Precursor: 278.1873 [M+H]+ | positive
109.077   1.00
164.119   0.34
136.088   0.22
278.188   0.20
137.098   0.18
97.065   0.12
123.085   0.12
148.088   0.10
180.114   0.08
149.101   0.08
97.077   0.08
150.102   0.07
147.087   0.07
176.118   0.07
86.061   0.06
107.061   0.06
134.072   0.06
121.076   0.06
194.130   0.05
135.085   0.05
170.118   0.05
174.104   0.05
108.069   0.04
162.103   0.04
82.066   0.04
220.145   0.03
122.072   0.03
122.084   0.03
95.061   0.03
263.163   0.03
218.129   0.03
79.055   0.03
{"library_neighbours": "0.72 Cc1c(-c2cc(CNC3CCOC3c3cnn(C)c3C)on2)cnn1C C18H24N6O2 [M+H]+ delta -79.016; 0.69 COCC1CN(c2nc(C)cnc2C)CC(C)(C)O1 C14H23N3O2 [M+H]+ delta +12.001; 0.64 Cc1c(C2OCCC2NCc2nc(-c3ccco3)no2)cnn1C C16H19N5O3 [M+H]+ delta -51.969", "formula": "C15H23N3O2", "precursor_ion": "C15H24N3O2+", "smiles": "Cc1cnc(C)c(N2CC(C)OC3(CCCOC3)C2)n1", "instrument": "Bruker timsTOF Pro 2", "collision_energy": "40 eV", "ccs": "167.9"}
